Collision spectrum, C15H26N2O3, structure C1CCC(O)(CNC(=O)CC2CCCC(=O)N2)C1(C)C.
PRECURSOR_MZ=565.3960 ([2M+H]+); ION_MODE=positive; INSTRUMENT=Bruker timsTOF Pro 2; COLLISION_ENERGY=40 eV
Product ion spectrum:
BIG PEAKS, above 30% of base peak: m/z 265.192
MID-SIZE PEAKS, 5-30%: m/z 140.071, 169.098, 283.202
SMALL PEAKS, below 5%: m/z 157.098, 168.139
